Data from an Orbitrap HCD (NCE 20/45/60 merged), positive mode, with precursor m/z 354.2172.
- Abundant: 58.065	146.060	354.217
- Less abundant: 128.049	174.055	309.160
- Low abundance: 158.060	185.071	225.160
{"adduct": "[M+H]+", "formula": "C21H27N3O2", "smiles": "CN(C)CC1CN(C(=O)c2ccc3ccccc3n2)CC12CCOCC2"}
